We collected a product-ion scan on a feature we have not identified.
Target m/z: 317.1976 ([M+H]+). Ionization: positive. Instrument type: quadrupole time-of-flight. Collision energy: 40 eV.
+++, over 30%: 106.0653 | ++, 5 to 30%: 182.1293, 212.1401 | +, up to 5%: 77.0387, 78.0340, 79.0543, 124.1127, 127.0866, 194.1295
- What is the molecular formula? C17H24N4O2
- Top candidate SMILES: COCCn1cc(C2OCCC2NCc2cnccc2C)cn1
- Which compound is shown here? (2R,3S)-2-[1-(2-methoxyethyl)-1H-pyrazol-4-yl]-N-[(4-methylpyridin-3-yl)methyl]oxolan-3-amine
